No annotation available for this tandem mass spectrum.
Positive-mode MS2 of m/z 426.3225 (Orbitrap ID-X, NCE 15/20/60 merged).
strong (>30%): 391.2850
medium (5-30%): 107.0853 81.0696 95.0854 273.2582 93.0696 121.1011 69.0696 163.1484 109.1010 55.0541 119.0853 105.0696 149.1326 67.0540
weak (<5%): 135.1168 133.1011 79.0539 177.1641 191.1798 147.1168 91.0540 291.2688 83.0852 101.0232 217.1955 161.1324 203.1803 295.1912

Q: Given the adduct [M+NH4]+, what is the neutral mass? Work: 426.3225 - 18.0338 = 408.2887 Da.
Formula: C24H40O5, +2.7 ppm, RDBE 5 (one of 14 candidates at 5 ppm).
Interpreting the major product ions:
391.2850 C24H39O4+, loss of H5NO
273.2582 C20H33+, loss of C4H11NO5
121.1011 C9H13+, loss of C15H31NO5
107.0853 C8H11+, loss of C16H33NO5
95.0854 C7H11+, loss of C17H33NO5
93.0696 C7H9+, loss of C17H35NO5
81.0696 C6H9+, loss of C18H35NO5
The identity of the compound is C=C1CCC2C(C)(C)C(O)CCC2(C)C1CCC(C)CCOC(=O)CCC(=O)O, formula C24H40O5.
